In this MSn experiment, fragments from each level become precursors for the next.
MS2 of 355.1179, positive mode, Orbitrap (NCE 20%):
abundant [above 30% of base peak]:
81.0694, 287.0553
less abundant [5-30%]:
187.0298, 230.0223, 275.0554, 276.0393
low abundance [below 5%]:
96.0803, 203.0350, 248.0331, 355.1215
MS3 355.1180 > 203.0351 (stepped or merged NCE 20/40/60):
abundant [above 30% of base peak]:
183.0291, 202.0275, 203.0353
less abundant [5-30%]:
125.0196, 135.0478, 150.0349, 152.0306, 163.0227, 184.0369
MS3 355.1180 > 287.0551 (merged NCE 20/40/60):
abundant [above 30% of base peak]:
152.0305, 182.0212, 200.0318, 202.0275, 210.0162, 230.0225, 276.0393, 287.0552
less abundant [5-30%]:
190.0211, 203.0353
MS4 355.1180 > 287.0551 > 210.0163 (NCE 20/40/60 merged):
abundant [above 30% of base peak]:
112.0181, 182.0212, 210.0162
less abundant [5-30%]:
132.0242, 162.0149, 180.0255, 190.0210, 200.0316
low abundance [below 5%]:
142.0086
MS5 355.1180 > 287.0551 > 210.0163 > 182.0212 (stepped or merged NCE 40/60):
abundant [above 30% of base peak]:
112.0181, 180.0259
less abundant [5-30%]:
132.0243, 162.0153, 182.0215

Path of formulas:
C16H15F4N4O+ -(C5H8)-> C11H7F4N4O+
Give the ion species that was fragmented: [M+H]+. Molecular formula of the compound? C16H14F4N4O. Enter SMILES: c1cc(F)ccc1-n1nnc(C(=O)N2CC=C(C)CC2)c1C(F)(F)F.
